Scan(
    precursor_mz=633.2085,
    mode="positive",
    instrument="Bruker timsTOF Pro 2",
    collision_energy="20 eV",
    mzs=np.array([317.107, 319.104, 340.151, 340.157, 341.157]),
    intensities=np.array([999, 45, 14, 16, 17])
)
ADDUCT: [2M+H]+
FORMULA: C15H16N4O2S
PRECURSOR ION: C30H33N8O4S2+
